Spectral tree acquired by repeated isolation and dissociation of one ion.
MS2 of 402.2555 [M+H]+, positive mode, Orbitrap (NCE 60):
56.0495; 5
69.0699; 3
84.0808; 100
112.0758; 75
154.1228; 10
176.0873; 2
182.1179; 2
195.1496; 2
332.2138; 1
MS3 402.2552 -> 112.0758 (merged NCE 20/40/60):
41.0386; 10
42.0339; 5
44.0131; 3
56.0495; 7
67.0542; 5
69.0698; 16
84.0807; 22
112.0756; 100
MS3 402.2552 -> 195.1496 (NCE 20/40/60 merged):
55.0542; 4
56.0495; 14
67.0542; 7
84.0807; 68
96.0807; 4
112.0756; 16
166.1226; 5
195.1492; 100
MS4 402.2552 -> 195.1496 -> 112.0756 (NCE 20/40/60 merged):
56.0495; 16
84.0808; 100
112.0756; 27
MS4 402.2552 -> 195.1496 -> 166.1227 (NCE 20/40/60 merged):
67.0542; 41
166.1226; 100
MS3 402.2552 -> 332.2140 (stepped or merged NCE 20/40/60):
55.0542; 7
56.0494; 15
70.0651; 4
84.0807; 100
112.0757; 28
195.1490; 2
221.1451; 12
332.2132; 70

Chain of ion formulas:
C23H33FN3O2+ -(C17H23FN2O)-> C6H10NO+
C23H33FN3O2+ -(C12H14FNO)-> C11H19N2O+ -(C5H9N)-> C6H10NO+
C23H33FN3O2+ -(C12H14FNO)-> C11H19N2O+ -(CH3N)-> C10H16NO+
C23H33FN3O2+ -(C4H6O)-> C19H27FN3O+
formula: C23H32FN3O2
smiles: CCCC(=O)N1CCCC(C(=O)N2CCC(N3CCc4cc(F)ccc43)CC2)C1
